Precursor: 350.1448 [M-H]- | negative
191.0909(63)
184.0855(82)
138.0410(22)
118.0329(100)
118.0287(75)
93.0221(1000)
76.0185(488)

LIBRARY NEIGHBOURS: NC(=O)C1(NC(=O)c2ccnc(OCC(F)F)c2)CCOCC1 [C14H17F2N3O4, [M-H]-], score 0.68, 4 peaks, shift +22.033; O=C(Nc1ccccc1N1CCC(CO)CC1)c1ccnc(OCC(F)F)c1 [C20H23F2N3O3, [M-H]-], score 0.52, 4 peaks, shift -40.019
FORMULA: C16H19F2N5O2
SMILES: Cc1cc(CNC(=O)c2ccc(OCC(F)F)nc2)nc(N(C)C)n1
INSTRUMENT: Bruker timsTOF Pro 2
COLLISION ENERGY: 60 eV
CCS: 193.9
